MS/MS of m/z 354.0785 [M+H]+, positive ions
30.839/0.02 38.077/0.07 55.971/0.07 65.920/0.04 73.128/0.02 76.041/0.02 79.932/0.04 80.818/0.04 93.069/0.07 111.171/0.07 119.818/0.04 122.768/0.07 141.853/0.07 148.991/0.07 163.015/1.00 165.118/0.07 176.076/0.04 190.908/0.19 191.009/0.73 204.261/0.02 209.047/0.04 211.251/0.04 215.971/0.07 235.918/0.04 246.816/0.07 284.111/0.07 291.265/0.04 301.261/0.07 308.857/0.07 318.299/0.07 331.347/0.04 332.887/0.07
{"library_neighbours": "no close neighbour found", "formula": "C14H15F4NO3S", "precursor_ion": "C14H16F4NO3S+", "smiles": "O=C(NCC1CCS(=O)(=O)CC1)c1ccc(F)c(C(F)(F)F)c1", "name": "N-[(1,1-dioxo-1lambda6-thian-4-yl)methyl]-4-fluoro-3-(trifluoromethyl)benzamide", "instrument": "Bruker timsTOF Pro 2", "collision_energy": "40 eV", "ccs": "251.9"}
